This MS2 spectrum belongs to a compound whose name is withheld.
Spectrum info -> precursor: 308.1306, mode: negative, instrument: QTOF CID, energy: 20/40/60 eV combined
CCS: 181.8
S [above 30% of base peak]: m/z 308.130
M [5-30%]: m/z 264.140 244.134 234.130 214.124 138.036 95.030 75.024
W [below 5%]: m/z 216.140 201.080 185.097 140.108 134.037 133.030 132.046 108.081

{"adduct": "[M-H]-", "formula": "C16H20FNO4", "smiles": "CCCC1(CO)CCN(C(=O)c2ccc(C(=O)O)cc2F)C1"}
